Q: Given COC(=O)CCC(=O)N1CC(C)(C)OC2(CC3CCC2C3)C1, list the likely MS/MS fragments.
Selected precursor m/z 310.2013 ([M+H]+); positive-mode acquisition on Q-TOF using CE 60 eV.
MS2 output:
72.0454, 14 | 72.0818, 28 | 77.0397, 37 | 79.0551, 100 | 91.0548, 23 | 100.0399, 44 | 107.0861, 17 | 178.1597, 13
